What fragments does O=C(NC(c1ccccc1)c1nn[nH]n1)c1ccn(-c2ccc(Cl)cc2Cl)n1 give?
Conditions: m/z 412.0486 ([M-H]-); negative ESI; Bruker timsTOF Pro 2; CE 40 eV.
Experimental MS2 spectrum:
mzs <- c(139.030, 159.973, 175.008, 210.984)
intensities <- c(0.145, 0.068, 0.469, 1.000)
annotation <- c("C9H3N2-", NA, "C9H4ClN2-", "C9H5Cl2N2-")
Ion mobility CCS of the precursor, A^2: 206.7
